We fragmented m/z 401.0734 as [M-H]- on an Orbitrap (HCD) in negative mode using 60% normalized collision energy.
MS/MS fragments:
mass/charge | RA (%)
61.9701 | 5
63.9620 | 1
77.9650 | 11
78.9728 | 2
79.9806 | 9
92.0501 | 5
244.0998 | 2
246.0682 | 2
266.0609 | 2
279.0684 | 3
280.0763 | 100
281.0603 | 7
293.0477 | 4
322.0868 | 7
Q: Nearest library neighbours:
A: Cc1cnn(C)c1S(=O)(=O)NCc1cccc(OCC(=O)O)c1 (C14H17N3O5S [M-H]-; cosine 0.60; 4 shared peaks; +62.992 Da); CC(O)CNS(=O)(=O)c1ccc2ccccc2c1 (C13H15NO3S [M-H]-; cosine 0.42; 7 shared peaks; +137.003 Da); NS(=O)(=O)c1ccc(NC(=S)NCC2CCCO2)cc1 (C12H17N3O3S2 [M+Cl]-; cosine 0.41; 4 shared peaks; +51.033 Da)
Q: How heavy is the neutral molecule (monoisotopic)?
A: 402.0805
Q: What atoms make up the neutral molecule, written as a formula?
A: C20H19ClN2O3S
Q: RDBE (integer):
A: 12
Q: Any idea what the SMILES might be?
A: c1c(C(=O)CC)c(C)n(-c2ccc(S(N)(=O)=O)cc2)c1-c1ccc(Cl)cc1
